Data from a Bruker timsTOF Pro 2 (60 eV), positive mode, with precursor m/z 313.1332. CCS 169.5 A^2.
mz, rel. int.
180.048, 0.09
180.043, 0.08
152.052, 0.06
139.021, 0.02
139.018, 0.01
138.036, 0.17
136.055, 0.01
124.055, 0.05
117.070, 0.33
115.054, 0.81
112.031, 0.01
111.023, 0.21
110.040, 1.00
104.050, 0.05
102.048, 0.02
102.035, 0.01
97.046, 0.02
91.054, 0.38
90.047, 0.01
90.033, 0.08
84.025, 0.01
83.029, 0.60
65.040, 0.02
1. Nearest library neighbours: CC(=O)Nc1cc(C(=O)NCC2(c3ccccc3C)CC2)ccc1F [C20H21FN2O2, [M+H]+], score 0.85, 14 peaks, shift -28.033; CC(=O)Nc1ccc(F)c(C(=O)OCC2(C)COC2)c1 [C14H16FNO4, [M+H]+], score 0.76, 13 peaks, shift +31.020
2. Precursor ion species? [M+H-H2O]+
3. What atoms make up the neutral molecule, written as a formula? C18H19FN2O3
4. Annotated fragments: 152.052 C8H7FNO+; 138.036 C7H5FNO+; 124.055 C7H7FN+; 117.070 C9H9+; 115.054 C9H7+; 110.040 C6H5FN+; 91.054 C7H7+; 90.033 C6H4N+
5. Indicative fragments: 91.054 = benzyl/tropylium
6. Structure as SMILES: CC(=O)Nc1ccc(F)c(C(=O)NCC(O)Cc2ccccc2)c1
